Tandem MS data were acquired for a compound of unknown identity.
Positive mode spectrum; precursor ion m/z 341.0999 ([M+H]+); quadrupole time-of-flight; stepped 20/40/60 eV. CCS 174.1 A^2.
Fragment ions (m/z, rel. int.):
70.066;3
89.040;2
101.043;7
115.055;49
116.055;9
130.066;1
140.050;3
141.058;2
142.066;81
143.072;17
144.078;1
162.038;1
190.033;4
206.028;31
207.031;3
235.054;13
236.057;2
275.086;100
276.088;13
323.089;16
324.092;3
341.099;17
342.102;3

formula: C15H20N2O3S2
smiles: CSCC(C)(O)CNS(=O)(=O)c1cccc2cc(C)cnc12
